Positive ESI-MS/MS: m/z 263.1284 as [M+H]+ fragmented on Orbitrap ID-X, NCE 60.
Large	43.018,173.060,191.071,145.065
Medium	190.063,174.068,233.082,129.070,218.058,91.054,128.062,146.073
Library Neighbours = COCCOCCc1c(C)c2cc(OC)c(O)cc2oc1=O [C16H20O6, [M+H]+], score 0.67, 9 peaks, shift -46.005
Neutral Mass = 262.1205
Candidate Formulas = C8H18N6O2S (-0.3 ppm), C12H19FO5 (-2.0 ppm), C8H15F5N4 (-2.2 ppm), C15H18O4 (+2.3 ppm), C13H20F2OS (+3.2 ppm); 6 CHNOPSFCl formulas within 5 ppm
Formula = C15H18O4
Fragments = 191.071 C11H11O3+, 173.060 C11H9O2+, 43.018 C2H3O+
Class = Organoheterocyclic compounds > Benzopyrans > 1-benzopyrans
Name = Ethanone, 1-(5,8-dimethoxy-2,2-dimethyl-2H-1-benzopyran-6-yl)-
Smiles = COc1cc(C(C)=O)c(OC)c2c1OC(C)(C)C=C2
